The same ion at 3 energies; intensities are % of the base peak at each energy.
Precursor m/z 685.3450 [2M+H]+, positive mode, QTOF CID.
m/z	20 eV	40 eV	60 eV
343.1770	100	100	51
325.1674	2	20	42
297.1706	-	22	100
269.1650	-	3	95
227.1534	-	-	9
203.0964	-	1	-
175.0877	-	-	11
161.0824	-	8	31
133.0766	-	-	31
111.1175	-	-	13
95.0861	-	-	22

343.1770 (C18H23N4O3+) dominates at low energy and 297.1706 (C17H21N4O+) at high energy.
Formula: C18H22N4O3
Smiles: O=C(CC1(C(=O)O)CCCCCC1)Nc1cccc(-n2ccnn2)c1
